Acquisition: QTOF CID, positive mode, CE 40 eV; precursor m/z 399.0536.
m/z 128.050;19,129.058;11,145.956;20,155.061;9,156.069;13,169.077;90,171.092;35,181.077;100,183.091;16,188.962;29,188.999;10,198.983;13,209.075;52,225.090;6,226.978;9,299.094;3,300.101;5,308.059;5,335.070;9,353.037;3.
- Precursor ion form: [M+H]+
- Formulas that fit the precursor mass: C18H16F2O4S2 (+1.3 ppm), C18H12Cl2N6O (+3.4 ppm), C18H11ClF4N2O2 (+4.5 ppm); 249 CHNOPSFCl formulas within 10 ppm
- Anyone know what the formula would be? C18H12Cl2N6O
- Major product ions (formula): 188.962 C6H3Cl2N2O+, 145.956 C5H2Cl2N+, 129.058 C9H7N+, 128.050 C9H6N+
- What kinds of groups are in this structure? amide, benzene ring, pyridine, aryl chloride
- Which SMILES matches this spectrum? Cc1c(C(=O)Nc2cc(Cl)c(Cl)cn2)nnn1-c1cccc2cccnc12
